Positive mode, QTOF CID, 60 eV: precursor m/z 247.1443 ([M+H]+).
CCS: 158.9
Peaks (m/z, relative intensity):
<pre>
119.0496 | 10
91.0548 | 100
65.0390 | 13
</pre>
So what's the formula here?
C14H18N2O2
What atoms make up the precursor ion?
C14H19N2O2+
Groups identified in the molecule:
amide; benzene ring; piperazine
Structure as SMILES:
CC(=O)N1CCN(C(=O)c2ccc(C)cc2)CC1
What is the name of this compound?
1-[4-(4-methylbenzoyl)piperazin-1-yl]ethan-1-one
